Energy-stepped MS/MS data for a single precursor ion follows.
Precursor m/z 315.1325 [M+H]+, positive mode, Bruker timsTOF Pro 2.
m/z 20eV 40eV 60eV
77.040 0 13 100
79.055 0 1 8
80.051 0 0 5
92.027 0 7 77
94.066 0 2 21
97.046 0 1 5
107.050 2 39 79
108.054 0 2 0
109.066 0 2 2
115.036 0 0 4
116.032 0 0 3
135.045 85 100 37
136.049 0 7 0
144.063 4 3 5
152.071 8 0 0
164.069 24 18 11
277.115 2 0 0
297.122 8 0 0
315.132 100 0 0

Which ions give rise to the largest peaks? 164.069 C7H9F3N+, 135.045 C8H7O2+
Neutral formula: C15H17F3N2O2
Best-matching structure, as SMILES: COc1cccc(C(=O)NCC23CNCC2(C(F)(F)F)C3)c1
